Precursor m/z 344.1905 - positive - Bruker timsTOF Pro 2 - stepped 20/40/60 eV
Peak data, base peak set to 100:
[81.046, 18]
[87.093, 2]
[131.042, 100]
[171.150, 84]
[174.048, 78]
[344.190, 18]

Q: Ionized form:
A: [M+H]+
Q: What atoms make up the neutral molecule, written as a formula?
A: C15H23F2N5O2
Q: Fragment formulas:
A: 174.048 C6H6F2N3O+; 171.150 C9H19N2O+; 131.042 C5H5F2N2+
Q: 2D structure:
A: CC(C)(C)C(=O)N1CCN(C(=O)NCc2nccn2C(F)F)CC1
